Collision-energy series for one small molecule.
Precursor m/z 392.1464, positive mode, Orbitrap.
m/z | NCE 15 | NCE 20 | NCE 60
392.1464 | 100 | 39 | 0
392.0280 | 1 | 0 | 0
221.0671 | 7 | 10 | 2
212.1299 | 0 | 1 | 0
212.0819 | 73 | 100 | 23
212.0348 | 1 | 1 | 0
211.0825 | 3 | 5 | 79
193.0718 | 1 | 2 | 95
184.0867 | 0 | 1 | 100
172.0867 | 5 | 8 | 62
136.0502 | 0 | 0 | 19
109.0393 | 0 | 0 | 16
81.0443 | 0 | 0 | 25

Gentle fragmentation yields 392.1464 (C19H18N7O3+) as the main ion, while stronger fragmentation makes 184.0867 (C11H10N3+) the main ion.
Anyone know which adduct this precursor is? [M+H]+
Exercise: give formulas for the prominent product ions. 221.0671 C9H9N4O3+, 212.0819 C12H10N3O+, 193.0718 C8H9N4O2+, 184.0867 C11H10N3+, 172.0867 C10H10N3+, 136.0502 C6H6N3O+, 81.0443 C4H5N2+
Q: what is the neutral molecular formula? C19H17N7O3
Structure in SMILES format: c1ccccc1-c1ccc(NC(=O)Cn2cnc3c2c(=O)n(C)c(=O)n3C)nn1
